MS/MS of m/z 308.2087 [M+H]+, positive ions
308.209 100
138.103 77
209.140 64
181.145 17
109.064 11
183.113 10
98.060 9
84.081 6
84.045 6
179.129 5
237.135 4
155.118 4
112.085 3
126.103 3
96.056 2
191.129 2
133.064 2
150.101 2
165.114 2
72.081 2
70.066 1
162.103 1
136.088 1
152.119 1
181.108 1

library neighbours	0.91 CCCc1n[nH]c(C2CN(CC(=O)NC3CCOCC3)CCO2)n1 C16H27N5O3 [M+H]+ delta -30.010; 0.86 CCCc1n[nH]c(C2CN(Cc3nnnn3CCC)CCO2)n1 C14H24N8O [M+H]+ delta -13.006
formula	C15H25N5O2
fragments	209.140 C10H17N4O+; 181.145 C9H17N4+; 138.103 C7H12N3+
smiles	CCCc1n[nH]c(C2CN(CC(=O)N3CCCC3)CCO2)n1
instrument	Bruker timsTOF Pro 2
collision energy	stepped 20/40/60 eV
ccs	174.8
